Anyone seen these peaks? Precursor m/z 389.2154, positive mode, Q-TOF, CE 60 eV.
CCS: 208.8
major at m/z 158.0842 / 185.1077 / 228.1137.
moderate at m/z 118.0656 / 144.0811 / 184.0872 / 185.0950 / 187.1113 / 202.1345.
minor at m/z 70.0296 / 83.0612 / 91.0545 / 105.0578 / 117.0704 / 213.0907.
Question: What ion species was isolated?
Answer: [M+H]+
Question: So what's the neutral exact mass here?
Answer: 388.2075
Question: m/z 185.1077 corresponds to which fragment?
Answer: C12H13N2+
Question: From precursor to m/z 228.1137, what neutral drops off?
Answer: C8H13F2N
Question: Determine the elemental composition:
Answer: C21H26F2N4O
Question: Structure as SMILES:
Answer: Cc1nccn1-c1ccc(C(C)NC(=O)NC2CCC3(CC2)CC3(F)F)cc1
